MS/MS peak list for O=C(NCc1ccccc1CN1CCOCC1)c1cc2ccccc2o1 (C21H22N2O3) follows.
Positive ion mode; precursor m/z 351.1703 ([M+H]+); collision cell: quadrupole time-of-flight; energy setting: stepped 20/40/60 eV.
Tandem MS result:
big peaks (> 30 %): 145.0290	351.1710 | mid-size peaks (5–30 %): 89.0390	264.1024	105.0704	118.0655 | small peaks (≤ 5 %): 190.1229	193.1019	115.0547
CCS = 185.6
